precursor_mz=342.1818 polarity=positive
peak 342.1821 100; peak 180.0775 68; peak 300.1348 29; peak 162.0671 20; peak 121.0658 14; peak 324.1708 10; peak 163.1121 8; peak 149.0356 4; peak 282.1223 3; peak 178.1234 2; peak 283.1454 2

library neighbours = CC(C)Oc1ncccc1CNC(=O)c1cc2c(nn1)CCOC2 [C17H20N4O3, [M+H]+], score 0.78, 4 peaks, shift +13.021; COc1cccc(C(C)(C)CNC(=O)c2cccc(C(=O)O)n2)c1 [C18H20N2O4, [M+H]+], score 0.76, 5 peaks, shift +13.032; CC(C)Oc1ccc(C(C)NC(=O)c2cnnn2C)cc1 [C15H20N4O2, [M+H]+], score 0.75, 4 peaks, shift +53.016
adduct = [M+H]+
formula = C19H23N3O3
precursor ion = C19H24N3O3+
rdbe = 10
smiles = CNC(=O)c1ccc(C(=O)NC(C)c2ccc(OC(C)C)cc2)cn1
instrument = Bruker timsTOF Pro 2
collision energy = 20 eV
ccs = 197.2
